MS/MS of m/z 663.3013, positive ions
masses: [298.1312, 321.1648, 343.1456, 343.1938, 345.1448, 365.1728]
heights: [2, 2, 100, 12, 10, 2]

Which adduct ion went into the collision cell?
[2M+Na]+
What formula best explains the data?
C17H24N2O2S
Instrument:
Bruker timsTOF Pro 2
Collision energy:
40 eV
Collision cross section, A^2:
258.5
